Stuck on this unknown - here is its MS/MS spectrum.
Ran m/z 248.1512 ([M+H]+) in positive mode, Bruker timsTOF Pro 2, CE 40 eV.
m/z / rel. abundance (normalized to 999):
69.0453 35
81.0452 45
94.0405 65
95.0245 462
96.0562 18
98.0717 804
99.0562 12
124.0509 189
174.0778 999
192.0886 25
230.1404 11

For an [M+H]+ ion, the uncharged species has mass 248.1512 - 1.0073 = 247.1439 Da.
Formula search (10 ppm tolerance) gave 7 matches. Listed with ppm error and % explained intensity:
C12H17N5O +2.5 ppm, 100%
C10H22N3O2P -4.2 ppm, 73%
C11H22ClN3O -4.9 ppm, 71%
C7H17F4N5 +7.7 ppm, 46%
C11H21NO5 +7.9 ppm, 70%
best_formula=C12H17N5O ppm_error=+2.5 rdbe=7
Main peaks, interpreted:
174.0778 C8H8N5+, loss of C4H10O
124.0509 C5H6N3O+, loss of C7H12N2
98.0717 C4H8N3+, loss of C8H10N2O
95.0245 C4H3N2O+, loss of C8H15N3
94.0405 C4H4N3+, loss of C8H14N2O
Which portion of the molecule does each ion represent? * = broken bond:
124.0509 *C(=O)Nc1cc(C)n(*)n1
98.0717 *Nc1cc(C)n(*)n1
95.0245 *C(=O)c1cn[nH]c1
94.0405 *Nc1cc(C)n(*)n1
Name: N-[1-(butan-2-yl)-5-methyl-1H-pyrazol-3-yl]-1H-pyrazole-4-carboxamide; Formula: C12H17N5O; SMILES: CCC(C)n1nc(NC(=O)c2cn[nH]c2)cc1C
